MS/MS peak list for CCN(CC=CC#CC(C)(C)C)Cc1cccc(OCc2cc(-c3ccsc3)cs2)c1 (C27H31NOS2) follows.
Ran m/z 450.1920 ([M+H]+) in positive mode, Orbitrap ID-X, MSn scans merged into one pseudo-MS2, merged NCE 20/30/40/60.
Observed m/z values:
44.979|11
51.023|36 (C4H3+)
65.039|33 (C5H5+)
77.039|18 (C6H5+)
89.039|6 (C7H5+)
91.054|80 (C7H7+)
93.070|25 (C7H9+)
95.049|30 (C6H7O+)
105.070|26 (C8H9+)
134.018|27
135.026|100
178.998|81 (C9H7S2+)
